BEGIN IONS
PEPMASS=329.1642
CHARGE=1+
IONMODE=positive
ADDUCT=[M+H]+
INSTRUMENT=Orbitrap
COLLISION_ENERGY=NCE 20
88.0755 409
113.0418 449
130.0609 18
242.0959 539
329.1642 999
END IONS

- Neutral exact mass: 328.1569
- Write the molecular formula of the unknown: C14H24N4O3S
- Substructures: imide; tertiary amine; urea; thioether; morpholine
- SMILES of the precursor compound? O=C1NCCN1C(=O)NCC1(N2CCOCC2)CCSCC1
